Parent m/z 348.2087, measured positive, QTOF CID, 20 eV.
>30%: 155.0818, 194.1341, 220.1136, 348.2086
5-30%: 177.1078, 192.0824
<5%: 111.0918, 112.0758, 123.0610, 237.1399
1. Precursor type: [M+H]+
2. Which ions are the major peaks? 220.1136 C13H15FNO+, 194.1341 C12H17FN+, 192.0824 C11H11FNO+, 177.1078 C12H14F+, 155.0818 C7H11N2O2+
3. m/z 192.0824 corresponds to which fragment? C11H11FNO+
4. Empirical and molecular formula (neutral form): C19H26FN3O2
5. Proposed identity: 4-(4-fluoro-2-methylphenyl)-N-[(2-methyl-5-oxopyrrolidin-2-yl)methyl]piperidine-1-carboxamide
6. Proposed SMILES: Cc1cc(F)ccc1C1CCN(C(=O)NCC2(C)CCC(=O)N2)CC1
